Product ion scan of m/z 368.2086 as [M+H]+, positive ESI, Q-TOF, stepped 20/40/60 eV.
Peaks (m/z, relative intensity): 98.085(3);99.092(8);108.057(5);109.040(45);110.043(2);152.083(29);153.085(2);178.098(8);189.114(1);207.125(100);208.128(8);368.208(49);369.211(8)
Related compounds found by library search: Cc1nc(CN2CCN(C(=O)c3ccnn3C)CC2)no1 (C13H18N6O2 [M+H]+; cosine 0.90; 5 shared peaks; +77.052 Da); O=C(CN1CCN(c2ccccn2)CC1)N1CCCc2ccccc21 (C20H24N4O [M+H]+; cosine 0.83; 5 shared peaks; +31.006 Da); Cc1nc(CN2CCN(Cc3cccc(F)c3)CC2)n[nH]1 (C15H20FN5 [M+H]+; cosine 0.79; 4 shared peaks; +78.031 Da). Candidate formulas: C20H25N5O2 (+1.4 ppm), C18H24F3N5 (+8.0 ppm), C17H26F5N3 (-9.2 ppm); 35 CHNOPSFCl formulas within 10 ppm. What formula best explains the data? C20H25N5O2. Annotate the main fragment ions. 207.125 C10H15N4O+, 152.083 C7H10N3O+, 109.040 C5H5N2O+. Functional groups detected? amide; tertiary amine; benzene ring; piperazine; pyrazole. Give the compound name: 2-[4-(3-methyl-1H-pyrazole-5-carbonyl)piperazin-1-yl]-1-(1,2,3,4-tetrahydroquinolin-1-yl)ethan-1-one. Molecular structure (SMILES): Cc1cc(C(=O)N2CCN(CC(=O)N3CCCc4ccccc43)CC2)[nH]n1.
